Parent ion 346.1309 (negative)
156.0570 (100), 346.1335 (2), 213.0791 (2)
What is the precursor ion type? [M-H]-. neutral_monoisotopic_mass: 347.1382. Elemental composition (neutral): C19H17N5O2. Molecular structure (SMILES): CNC(=O)c1cccc(N2CC(O)=C(c3nc4ccccc4[nH]3)C2=N)c1. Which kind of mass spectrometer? Orbitrap ID-X. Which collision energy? 45% (normalized).
